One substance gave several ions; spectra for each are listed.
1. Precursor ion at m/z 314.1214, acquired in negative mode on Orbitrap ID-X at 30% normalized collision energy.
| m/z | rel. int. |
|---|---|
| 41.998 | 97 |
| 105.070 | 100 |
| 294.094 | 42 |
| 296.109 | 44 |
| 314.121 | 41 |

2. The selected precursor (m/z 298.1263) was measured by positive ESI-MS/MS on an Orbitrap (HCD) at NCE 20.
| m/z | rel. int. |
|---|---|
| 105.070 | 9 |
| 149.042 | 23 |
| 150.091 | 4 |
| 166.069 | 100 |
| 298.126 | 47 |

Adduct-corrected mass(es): 315.1287 from 314.1214 as [M-H]-, 315.1296 from 298.1263 as [M+H-H2O]+.
formula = C18H21NO2S
fragments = from the [M+H-H2O]+ precursor, 166.069 C9H12NS+; 150.091 C9H12NO+; 149.042 C9H9S+; 105.070 C8H9+
smiles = Cc1cccc(CC(=O)NCC2(O)CCCc3sccc32)c1
